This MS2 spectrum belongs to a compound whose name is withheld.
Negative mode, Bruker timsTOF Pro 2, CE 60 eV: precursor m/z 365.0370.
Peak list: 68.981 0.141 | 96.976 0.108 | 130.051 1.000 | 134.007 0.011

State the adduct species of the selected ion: [M-H]-
Determine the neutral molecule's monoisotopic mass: 366.0441
Which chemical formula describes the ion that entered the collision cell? C16H14ClN2O4S-
Identify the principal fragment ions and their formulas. 130.051 C5H8NO3-; 68.981 C3HS-
Fragment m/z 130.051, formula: C5H8NO3-
What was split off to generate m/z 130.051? C11H6ClNOS
Predicted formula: C16H15ClN2O4S
What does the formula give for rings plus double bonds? 10
Substructure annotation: carboxylic acid, amide, benzene ring, morpholine, thiazole, aryl chloride
Structural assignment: N1(C(=O)Cc2csc(-c3ccccc3Cl)n2)CCOCC1C(=O)O
